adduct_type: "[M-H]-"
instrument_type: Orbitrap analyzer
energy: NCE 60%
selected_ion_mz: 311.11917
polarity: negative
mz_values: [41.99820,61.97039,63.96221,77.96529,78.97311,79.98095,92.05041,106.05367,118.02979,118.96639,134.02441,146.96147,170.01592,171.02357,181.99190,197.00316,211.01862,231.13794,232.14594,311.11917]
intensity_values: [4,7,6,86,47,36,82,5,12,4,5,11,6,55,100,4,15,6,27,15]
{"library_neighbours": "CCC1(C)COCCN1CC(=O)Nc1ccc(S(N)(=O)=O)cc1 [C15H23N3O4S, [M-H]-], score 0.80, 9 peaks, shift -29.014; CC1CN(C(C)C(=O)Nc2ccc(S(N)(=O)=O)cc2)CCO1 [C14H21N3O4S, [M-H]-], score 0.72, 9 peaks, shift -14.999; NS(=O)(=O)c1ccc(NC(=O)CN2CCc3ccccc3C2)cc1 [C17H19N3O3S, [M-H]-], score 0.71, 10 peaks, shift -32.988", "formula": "C13H20N4O3S", "fragments": "181.99190 C7H4NO3S-; 92.05041 C6H6N-; 77.96529 NO2S-", "rdbe": "6", "smiles": "O=S(N)(=O)c1ccc(NC(=O)CN2CCN(C)CC2)cc1"}
